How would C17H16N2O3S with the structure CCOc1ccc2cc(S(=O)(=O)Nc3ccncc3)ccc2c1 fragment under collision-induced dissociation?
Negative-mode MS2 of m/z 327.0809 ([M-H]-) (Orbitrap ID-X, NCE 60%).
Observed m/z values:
TALL at m/z 207.0678; 233.0709; 234.0787.
MEDIUM at m/z 92.0373; 158.0363; 232.0629.
SHORT at m/z 93.0451; 142.0416.
